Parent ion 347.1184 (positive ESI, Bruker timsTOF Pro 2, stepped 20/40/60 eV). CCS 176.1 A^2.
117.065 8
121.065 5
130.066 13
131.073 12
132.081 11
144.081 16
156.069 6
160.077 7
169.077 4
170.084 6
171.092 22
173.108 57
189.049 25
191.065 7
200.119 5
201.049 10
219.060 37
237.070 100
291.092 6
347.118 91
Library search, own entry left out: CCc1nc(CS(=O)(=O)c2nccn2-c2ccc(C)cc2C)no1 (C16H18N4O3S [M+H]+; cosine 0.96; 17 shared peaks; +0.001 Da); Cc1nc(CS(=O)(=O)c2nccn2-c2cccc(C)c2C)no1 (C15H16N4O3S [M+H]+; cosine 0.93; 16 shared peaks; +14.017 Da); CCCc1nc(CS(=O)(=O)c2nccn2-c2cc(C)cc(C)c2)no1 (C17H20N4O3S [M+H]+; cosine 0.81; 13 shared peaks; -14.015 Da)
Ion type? [M+H]+
Top-ranked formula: C16H18N4O3S
Give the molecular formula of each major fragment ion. 291.092 C13H15N4O2S+; 237.070 C11H13N2O2S+; 219.060 C11H11N2OS+; 201.049 C11H9N2S+; 191.065 C10H11N2S+; 189.049 C10H9N2S+; 173.108 C11H13N2+; 171.092 C11H11N2+
Substructures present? sulfone, benzene ring, imidazole
Best-matching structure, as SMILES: CCc1nc(CS(=O)(=O)c2nccn2-c2cccc(C)c2C)no1
